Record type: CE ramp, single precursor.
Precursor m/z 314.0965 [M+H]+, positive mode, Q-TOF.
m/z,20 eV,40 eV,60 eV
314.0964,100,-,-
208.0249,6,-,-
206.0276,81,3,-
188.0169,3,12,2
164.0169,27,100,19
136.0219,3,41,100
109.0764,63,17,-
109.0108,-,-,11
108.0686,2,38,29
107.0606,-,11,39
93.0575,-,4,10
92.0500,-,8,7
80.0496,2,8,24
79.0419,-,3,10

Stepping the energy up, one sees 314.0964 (C16H16N3O2S+) lose its lead to 136.0219 (C7H6NS+).
fragments: 206.0276 C10H8NO2S+; 188.0169 C10H6NOS+; 164.0169 C8H6NOS+; 136.0219 C7H6NS+; 109.0764 C6H9N2+; 109.0108 C6H5S+; 108.0686 C6H8N2+; 107.0606 C6H7N2+
formula: C16H15N3O2S
smiles: O=C(CC1Sc2ccccc2NC1=O)NCc1ccncc1
